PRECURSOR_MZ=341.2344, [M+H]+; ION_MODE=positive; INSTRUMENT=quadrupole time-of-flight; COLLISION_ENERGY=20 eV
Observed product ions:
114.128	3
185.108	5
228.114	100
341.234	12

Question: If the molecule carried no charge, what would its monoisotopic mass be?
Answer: 340.2263
Question: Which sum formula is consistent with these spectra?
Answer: C20H28N4O
Question: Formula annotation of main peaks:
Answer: 228.114 C13H14N3O+; 185.108 C12H13N2+
Question: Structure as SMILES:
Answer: Cn1ccnc1CC(NC(=O)N1CC(C)(C)C1(C)C)c1ccccc1
Question: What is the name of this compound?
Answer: 2,2,3,3-tetramethyl-N-[2-(1-methyl-1H-imidazol-2-yl)-1-phenylethyl]azetidine-1-carboxamide
